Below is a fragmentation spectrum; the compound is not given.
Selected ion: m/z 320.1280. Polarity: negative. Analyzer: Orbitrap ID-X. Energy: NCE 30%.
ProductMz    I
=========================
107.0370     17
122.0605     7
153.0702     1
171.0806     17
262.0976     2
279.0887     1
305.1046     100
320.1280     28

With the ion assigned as [M-H]-, the free molecule has mass 320.1280 + 1.0073 = 321.1353.
Note: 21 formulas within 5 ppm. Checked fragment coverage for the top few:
C12H23N3O5S -1.8 ppm, 87%
C7H22Cl2FN9 -2.0 ppm, 86%
C10H17F2N7O3 -2.5 ppm, 100%
C20H19NO3 -3.8 ppm, 100%
C11H21FN5O3P -4.1 ppm, 100%
Tied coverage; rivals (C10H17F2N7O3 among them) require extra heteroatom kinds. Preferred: C20H19NO3, -3.8 ppm, RDBE 12.
Product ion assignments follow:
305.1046 C19H15NO3-, loss of a methyl radical (CH3)
171.0806 C12H11O-, loss of C8H7NO2
122.0605 C7H8NO-, loss of C13H10O2
107.0370 C6H5NO-, loss of C14H13O2
Solution: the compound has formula C20H19NO3 and SMILES CCc1oc(-c2ccccc2)cc1C(=O)Nc1ccc(OC)cc1.
